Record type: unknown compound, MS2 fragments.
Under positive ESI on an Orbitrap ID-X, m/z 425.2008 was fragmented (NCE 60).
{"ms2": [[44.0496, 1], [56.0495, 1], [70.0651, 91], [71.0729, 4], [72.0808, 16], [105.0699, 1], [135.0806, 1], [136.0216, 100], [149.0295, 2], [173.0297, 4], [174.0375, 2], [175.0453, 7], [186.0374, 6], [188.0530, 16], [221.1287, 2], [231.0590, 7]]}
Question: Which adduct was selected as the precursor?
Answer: [M+H]+
Question: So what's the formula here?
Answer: C23H28N4O2S
Question: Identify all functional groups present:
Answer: tertiary amine, urea, benzene ring, pyrrolidine, thiazole
Question: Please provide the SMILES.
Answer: CN(C)CCOc1cccc(CNC(=O)N2CCCC2c2nc3ccccc3s2)c1
